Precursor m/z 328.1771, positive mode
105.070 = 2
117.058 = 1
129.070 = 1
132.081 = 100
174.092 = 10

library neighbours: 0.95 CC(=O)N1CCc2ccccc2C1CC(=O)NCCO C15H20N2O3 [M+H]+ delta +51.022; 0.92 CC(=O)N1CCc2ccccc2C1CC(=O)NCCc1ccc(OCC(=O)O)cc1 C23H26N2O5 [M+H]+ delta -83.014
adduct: [M+H]+
formula: C17H21N5O2
precursor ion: C17H22N5O2+
fragments: 174.092 C11H12NO+; 132.081 C9H10N+
name: 2-(2-acetyl-1,2,3,4-tetrahydroisoquinolin-1-yl)-N-[(1-methyl-1H-1,2,3-triazol-5-yl)methyl]acetamide
smiles: CC(=O)N1CCc2ccccc2C1CC(=O)NCc1cnnn1C
instrument: Bruker timsTOF Pro 2
collision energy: 40 eV
ccs: 177.3
